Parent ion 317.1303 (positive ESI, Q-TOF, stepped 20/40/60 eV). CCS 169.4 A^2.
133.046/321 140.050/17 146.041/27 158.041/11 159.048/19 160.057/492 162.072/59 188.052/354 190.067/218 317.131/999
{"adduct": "[M+H]+", "neutral_mass": "316.1223", "formula": "C17H17FN2O3", "fragments": "190.067 C11H9FNO+, 188.052 C11H7FNO+, 162.072 C10H9FN+, 160.057 C10H7FN+", "name": "1-(7-fluoro-2-methylquinoline-3-carbonyl)piperidine-3-carboxylic acid", "smiles": "Cc1nc2cc(F)ccc2cc1C(=O)N1CCCC(C(=O)O)C1"}
